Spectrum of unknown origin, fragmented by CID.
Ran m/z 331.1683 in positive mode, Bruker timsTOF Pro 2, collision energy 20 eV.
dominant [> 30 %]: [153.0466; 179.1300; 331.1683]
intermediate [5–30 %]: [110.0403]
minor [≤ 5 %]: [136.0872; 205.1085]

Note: [M+H]+ assumed; M = 331.1683 - 1.0073 = 330.1610 Da.
Formula: C16H19FN6O, +1.8 ppm, RDBE 10 (one of 48 candidates at 10 ppm).
Interpretation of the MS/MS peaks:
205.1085 C10H13N4O+, loss of C6H7FN2
153.0466 C7H6FN2O+, loss of C9H14N4
136.0872 C7H10N3+, loss of C9H10FN3O
110.0403 C6H5FN+, loss of C10H15N5O
Parts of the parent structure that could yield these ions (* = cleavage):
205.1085 *C(=O)N1CCN(c2ccnc(C)n2)CC1
153.0466 *C(=O)NCc1ncccc1F
110.0403 *Cc1ncccc1F
Name: N-[(3-fluoropyridin-2-yl)methyl]-4-(2-methylpyrimidin-4-yl)piperazine-1-carboxamide; Formula: C16H19FN6O; SMILES: Cc1nccc(N2CCN(C(=O)NCc3ncccc3F)CC2)n1
